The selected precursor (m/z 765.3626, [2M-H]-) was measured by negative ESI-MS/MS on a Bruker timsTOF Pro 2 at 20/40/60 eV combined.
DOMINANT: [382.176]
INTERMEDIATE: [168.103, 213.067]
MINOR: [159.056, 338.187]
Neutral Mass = 383.1845
Formula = C21H25N3O4
Fragments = 382.176 C21H24N3O4-, 213.067 C12H9N2O2-, 168.103 C9H14NO2-
Smiles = O=C(O)C1CC2CCCCC2N1C(=O)CCCc1nc2ccccc2c(=O)[nH]1
